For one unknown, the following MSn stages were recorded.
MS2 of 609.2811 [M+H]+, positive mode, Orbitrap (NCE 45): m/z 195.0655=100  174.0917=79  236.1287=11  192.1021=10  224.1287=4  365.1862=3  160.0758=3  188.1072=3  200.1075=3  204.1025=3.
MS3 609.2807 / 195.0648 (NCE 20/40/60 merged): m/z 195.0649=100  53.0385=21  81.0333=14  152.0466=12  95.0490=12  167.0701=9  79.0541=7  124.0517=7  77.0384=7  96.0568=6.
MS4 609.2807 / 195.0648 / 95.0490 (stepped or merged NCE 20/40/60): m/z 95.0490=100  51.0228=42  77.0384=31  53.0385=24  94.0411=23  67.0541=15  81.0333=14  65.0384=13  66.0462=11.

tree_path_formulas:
C33H41N2O9+, minus C23H30N2O5 gives C10H11O4+, minus C4H4O3 gives C6H7O+
Question: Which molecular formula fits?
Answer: C33H40N2O9
Question: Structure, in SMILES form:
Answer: COC(=O)C1C2CC3c4[nH]c5cc(OC)ccc5c4CCN3CC2CC(OC(=O)c2cc(OC)c(OC)c(OC)c2)C1OC
Question: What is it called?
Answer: reserpine
Question: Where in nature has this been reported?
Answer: Rauvolfia serpentina, Rauvolfia verticillata, Alstonia constricta, Vinca minor and others
